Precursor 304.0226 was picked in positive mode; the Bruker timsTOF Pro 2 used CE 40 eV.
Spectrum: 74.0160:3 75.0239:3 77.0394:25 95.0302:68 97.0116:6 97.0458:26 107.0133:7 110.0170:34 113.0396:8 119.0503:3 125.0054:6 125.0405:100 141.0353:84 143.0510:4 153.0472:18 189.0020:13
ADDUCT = [M+H]+
CANDIDATE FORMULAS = C8H11ClFNO8 (-1.3 ppm), C10H10FN3O3S2 (+1.9 ppm), C12H11ClFNO3S (+6.9 ppm), C12H5N3O7 (+8.5 ppm); 63 CHNOPSFCl formulas within 10 ppm
FORMULA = C10H10FN3O3S2
FRAGMENTS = 189.0020 C7H6FO3S+; 125.0405 C7H6FO+; 113.0396 C6H6FO+; 97.0458 C6H6F+; 95.0302 C6H4F+
GROUPS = methoxy; sulfonamide; benzene ring; aryl fluoride
SMILES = COc1ccc(S(=O)(=O)Nc2nnc(C)s2)cc1F
